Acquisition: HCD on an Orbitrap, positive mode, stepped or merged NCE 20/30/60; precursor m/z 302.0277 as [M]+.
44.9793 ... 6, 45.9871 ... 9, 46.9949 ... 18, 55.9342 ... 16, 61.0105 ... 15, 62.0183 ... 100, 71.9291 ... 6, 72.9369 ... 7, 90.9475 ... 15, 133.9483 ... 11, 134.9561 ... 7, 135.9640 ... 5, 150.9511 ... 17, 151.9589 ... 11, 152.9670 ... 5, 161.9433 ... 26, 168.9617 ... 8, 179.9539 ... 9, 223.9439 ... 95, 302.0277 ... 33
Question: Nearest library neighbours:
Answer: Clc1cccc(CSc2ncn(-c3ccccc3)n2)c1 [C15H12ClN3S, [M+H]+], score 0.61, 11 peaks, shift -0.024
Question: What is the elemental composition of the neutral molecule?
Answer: C15H11ClN2OS
Question: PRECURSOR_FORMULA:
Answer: C15H11ClN2OS+
Question: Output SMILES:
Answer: Oc1ccc(Nc2nc(-c3ccc(Cl)cc3)cs2)cc1
Question: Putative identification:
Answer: SKI II
